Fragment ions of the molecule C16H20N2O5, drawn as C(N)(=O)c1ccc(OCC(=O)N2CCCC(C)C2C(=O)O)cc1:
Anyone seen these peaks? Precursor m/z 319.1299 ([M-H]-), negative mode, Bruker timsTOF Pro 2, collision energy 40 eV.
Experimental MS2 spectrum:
93.0352:38[C6H5O-] 118.0303:13[C7H4NO-] 136.0411:100[C7H6NO2-]
